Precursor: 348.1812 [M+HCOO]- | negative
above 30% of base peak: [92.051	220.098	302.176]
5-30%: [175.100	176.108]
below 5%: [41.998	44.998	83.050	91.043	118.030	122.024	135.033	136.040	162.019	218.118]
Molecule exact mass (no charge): 303.1834
Which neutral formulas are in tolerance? C8H23F2N7O3 (-0.2 ppm), C18H25NO3 (-1.5 ppm), C12H26N5O2P (+1.9 ppm); 8 CHNOPSFCl formulas within 5 ppm
Give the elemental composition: C18H25NO3
Exercise: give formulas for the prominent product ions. 302.176 C18H24NO3-, 220.098 C12H14NO3-, 176.108 C11H14NO-, 175.100 C11H13NO-, 92.051 C6H6N-
Enter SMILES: CCCCC(=O)Nc1ccc(C(=O)OC2CCCCC2)cc1
Instrument: Orbitrap ID-X, MSn scans merged into one pseudo-MS2
CE: stepped or merged NCE 15/20/40/60
